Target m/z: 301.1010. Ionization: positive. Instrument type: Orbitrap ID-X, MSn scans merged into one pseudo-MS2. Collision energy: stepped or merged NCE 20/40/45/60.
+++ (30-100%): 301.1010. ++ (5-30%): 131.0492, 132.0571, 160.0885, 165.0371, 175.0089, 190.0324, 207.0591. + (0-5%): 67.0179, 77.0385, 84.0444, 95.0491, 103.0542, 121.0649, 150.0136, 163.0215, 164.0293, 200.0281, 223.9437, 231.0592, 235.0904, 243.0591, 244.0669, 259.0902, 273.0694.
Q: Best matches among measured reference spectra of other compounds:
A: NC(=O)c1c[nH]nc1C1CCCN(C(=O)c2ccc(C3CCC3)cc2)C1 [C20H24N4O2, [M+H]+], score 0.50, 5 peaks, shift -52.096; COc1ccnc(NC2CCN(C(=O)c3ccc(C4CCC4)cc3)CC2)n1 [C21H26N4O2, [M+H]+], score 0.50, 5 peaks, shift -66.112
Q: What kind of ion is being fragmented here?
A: [M+H]+
Q: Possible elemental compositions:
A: C14H10F2N6 (+0.7 ppm), C11H19F3N2S2 (-1.5 ppm), C16H16N2O2S (+1.6 ppm), C8H20N4O4S2 (+3.8 ppm); 23 CHNOPSFCl formulas within 5 ppm
Q: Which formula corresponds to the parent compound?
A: C16H16N2O2S
Q: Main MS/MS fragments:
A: 243.0591 C13H11N2OS+, 103.0542 C8H7+, 95.0491 C6H7O+
Q: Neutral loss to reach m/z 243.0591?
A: C3H6O
Q: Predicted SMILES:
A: CCOc1ccc(-c2c(C)sc3nc(=O)cc(C)n23)cc1
